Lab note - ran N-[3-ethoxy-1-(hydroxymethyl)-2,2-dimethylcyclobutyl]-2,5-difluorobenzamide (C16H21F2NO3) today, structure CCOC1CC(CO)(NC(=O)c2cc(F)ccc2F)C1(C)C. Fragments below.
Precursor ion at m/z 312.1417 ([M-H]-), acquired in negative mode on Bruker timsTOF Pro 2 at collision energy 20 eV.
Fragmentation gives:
Mass, Relative intensity, Ion
312.143, 100, C16H20F2NO3-
292.135, 8, C16H19FNO3-
246.094, 12, C14H13FNO2-
212.053, 7, C10H8F2NO2-
198.113, 7, C10H16NO3-
177.023, 9, C9H4FNO2-
152.071, 44, C8H10NO2-
113.021, 7, C6H3F2-
CCS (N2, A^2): 173.7
